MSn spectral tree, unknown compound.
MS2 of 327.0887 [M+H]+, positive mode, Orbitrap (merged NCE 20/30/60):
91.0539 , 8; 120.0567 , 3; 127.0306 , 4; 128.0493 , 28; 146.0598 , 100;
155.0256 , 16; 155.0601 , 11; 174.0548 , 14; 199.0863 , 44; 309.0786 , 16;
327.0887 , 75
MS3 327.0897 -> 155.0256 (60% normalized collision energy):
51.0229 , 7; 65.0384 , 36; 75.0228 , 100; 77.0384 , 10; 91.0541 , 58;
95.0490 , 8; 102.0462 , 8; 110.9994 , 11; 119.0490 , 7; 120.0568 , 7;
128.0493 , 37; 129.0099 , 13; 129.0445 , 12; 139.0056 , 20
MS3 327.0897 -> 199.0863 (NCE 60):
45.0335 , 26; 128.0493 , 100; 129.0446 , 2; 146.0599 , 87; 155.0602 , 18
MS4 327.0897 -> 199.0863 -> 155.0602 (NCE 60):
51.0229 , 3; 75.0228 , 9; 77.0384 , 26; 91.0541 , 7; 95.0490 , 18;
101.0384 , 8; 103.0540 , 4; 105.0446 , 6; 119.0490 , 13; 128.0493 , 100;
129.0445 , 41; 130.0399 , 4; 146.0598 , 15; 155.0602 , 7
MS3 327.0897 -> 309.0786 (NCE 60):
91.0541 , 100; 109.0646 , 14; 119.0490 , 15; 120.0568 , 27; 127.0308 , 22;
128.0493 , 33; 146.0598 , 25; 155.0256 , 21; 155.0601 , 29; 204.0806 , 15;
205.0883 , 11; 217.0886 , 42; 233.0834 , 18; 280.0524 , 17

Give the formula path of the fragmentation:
C18H16ClN2O2+ -(C10H8N2O)-> C8H8ClO+
C18H16ClN2O2+ -(C6H5ClO)-> C12H11N2O+ -(C2H4O)-> C10H7N2+
C18H16ClN2O2+ -(H2O)-> C18H14ClN2O+
Formula: C18H15ClN2O2
Smiles: c12ccccc1nc(C(=O)NCCOc1ccc(Cl)cc1)cc2
